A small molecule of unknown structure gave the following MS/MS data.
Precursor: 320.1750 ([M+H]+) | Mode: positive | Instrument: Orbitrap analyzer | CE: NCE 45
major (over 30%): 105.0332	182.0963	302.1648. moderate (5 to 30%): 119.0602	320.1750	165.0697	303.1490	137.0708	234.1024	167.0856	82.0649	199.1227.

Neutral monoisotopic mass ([M+H]+): 320.1750 - 1.0073 = 319.1677 Da
10 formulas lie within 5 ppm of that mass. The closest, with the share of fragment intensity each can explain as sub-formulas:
C10H19F2N9O -1.1 ppm, 96%
C20H21N3O -2.3 ppm, 100%
C13H18FN9 +2.5 ppm, 39%
The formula C20H21N3O best accounts for the observed fragments, at -2.3 ppm and RDBE 12.
Product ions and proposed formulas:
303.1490 C20H19N2O+, loss of ammonia (H3N)
302.1648 C20H20N3+, loss of water (H2O)
234.1024 C15H12N3+, loss of C5H10O
182.0963 C13H12N+, loss of C7H10N2O
167.0856 C13H11+, loss of C7H11N3O
165.0697 C13H9+, loss of C7H13N3O
137.0708 C7H9N2O+, loss of C13H13N
119.0602 C7H7N2+, loss of C13H15NO
105.0332 C7H5O+, loss of C13H17N3; benzoyl
Fragment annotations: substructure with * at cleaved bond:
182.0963 *C1=NC2(CCCC2)Cc2ccccc21
137.0708 *NNC(=O)c1ccccc1
105.0332 *C(=O)c1ccccc1
The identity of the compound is O=C(NNC1=NC2(CCCC2)Cc2ccccc21)c1ccccc1, formula C20H21N3O.
